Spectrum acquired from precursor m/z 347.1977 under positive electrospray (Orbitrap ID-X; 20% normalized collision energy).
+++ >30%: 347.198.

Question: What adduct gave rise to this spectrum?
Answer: [M+H]+
Question: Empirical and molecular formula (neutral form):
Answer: C20H22N6
Question: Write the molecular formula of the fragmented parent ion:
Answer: C20H23N6+
